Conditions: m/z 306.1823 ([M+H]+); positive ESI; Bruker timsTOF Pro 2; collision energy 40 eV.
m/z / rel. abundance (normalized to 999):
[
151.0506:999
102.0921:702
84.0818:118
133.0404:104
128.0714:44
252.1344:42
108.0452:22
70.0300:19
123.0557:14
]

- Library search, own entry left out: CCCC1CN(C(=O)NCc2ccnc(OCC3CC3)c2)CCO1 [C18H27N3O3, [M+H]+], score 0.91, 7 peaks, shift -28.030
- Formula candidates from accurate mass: C16H23N3O3 (+3.5 ppm), C13H27N3O3S (-7.5 ppm), C11H21F2N7O (-8.3 ppm), C16H26ClF2N (+9.3 ppm); 17 CHNOPSFCl formulas within 10 ppm
- Formula: C16H23N3O3
- Which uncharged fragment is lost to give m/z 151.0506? C9H17NO
- Tentative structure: CC1CN(C(=O)NCc2ccnc(OCC3CC3)c2)CCO1
